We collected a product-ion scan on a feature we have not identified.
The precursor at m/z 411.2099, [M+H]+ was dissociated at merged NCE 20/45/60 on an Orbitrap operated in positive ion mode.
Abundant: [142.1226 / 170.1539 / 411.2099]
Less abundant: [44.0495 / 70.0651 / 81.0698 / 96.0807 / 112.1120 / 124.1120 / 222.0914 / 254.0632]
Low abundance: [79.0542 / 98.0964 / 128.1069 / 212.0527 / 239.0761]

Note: [M+H]+ assumed; M = 411.2099 - 1.0073 = 410.2026 Da.
Taking C24H30N2O2S from the 49 candidates at 5 ppm (-0.4 ppm error, RDBE 11).
Fragment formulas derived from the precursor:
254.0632 C15H12NOS+, loss of C9H19NO
170.1539 C10H20NO+, loss of C14H11NOS
142.1226 C8H16NO+, loss of C16H15NOS
70.0651 C4H8N+, loss of C20H23NO2S
44.0495 C2H6N+, loss of C22H25NO2S
Is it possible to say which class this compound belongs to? Phenothiazines
These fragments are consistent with Piperacetazine, C24H30N2O2S (CC(=O)c1ccc2c(c1)N(CCCN1CCC(CCO)CC1)c1ccccc1S2).
